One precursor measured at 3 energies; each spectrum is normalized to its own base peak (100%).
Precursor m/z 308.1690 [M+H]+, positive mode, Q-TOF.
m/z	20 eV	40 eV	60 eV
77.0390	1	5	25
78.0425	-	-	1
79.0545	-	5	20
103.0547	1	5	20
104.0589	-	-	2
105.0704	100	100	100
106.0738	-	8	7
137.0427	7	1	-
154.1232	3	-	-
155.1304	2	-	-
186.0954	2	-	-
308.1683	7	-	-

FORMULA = C17H25NO2S
SMILES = Cc1ccccc1CS(=O)C(C)C(=O)NC1CCCCC1
